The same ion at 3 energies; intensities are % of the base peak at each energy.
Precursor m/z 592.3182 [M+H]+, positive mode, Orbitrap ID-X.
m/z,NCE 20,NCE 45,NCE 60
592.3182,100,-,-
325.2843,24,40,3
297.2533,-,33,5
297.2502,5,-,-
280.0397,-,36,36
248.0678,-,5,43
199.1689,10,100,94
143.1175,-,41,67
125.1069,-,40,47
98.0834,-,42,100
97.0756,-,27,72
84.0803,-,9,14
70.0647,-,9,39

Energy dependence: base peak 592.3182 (C32H45F3N3O2S+) at low CE -> 98.0834 (C5H10N2+) at high CE.
Question: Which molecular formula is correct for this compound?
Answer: C32H44F3N3O2S
Question: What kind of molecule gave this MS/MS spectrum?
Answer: Benzothiazines / Phenothiazines
Question: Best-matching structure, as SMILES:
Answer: CCCCCCCCCC(=O)OCCN1CCN(CCCN2c3ccccc3Sc3ccc(C(F)(F)F)cc32)CC1
Question: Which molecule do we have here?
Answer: Fluphenazine decanoate
